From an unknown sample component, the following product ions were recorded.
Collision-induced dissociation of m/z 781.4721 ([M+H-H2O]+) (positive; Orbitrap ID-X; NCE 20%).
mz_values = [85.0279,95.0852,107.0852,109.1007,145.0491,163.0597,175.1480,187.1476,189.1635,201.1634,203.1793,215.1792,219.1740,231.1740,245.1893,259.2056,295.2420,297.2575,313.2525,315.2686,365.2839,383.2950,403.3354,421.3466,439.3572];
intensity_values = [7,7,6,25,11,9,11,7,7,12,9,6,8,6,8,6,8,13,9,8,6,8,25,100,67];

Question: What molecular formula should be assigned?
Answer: C42H70O14
Question: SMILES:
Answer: CC(=CCCC(CO)C1CCC2(C)C3CCC4C(C)(C)C(OC5OC(CO)C(O)C(O)C5O)CC(O)C45CC35CCC12C)COC1OC(CO)C(O)C(O)C1O
